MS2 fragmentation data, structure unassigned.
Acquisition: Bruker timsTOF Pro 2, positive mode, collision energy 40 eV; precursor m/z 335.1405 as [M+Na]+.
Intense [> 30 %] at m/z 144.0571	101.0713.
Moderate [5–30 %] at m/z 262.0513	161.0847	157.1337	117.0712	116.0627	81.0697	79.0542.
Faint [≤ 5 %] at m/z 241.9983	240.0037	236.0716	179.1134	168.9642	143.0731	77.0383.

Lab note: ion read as [M+Na]+, so M = 335.1405 - 22.9892 = 312.1513 Da.
36 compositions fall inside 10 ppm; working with C15H24N2O3S (+1.7 ppm; RDBE 5).
Taking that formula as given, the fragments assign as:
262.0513 C11H13NNaO3S+, loss of C4H11N
157.1337 C8H17N2O+, loss of C7H7NaO2S
101.0713 C4H9N2O+, loss of C11H15NaO2S
79.0542 C6H7+, loss of C9H17N2NaO3S
Substructures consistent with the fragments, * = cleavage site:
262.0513 *C(=O)NC(C)CS(=O)(=O)c1ccc(C)cc1
157.1337 *CC(C)NC(=O)NC(C)(C)C
79.0542 *c1ccc(*)cc1
Assigned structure Cc1ccc(S(=O)(=O)CC(C)NC(=O)NC(C)(C)C)cc1; molecular formula C15H24N2O3S.
